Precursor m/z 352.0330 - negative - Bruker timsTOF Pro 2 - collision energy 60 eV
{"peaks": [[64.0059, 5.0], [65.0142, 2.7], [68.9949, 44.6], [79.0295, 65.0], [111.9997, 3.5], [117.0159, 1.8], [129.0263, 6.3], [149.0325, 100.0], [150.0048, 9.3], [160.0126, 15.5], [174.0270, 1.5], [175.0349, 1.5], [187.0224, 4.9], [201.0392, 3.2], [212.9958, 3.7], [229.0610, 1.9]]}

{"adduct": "[M-H]-", "formula": "C10H10F3N5O4S", "groups": "carboxylic acid, aniline nitrogen, sulfonamide, pyrazole, trifluoromethyl", "smiles": "Cn1nc(C(F)(F)F)cc1S(=O)(=O)Nc1cnn(C)c1C(=O)O", "name": "1-methyl-4-[1-methyl-3-(trifluoromethyl)-1H-pyrazole-5-sulfonamido]-1H-pyrazole-5-carboxylic acid"}
